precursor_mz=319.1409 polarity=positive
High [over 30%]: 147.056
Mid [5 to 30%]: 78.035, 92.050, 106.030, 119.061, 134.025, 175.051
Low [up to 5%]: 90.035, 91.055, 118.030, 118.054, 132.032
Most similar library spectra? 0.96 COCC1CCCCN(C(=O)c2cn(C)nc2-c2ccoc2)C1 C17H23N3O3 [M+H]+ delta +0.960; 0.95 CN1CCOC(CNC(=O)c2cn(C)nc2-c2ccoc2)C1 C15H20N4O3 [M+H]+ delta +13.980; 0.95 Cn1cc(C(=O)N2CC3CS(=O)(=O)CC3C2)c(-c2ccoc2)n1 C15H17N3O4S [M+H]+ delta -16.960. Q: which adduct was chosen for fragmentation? [M+H]+. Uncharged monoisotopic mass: 318.1328. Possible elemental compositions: C9H24Cl2N6O2 (-0.5 ppm), C15H18N4O4 (+2.6 ppm), C13H23N2O5P (-2.6 ppm), C11H23FO9 (+3.2 ppm), C12H22N4O4S (-8.0 ppm); 43 CHNOPSFCl formulas within 10 ppm. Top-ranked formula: C15H18N4O4. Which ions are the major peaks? 175.051 C9H7N2O2+; 147.056 C8H7N2O+; 119.061 C7H7N2+; 118.054 C7H6N2+. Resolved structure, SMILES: CNC(=O)C1CN(C(=O)c2cn(C)nc2-c2ccoc2)CCO1. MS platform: Bruker timsTOF Pro 2. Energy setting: 60 eV. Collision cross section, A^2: 170.4.
